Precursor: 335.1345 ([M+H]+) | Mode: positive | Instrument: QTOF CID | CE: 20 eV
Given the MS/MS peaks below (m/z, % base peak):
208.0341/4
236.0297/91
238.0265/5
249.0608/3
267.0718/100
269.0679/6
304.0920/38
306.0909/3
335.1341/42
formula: C16H19FN4OS
smiles: CNC(=O)CSc1nnc(-c2ccccc2F)n1C1CCCC1
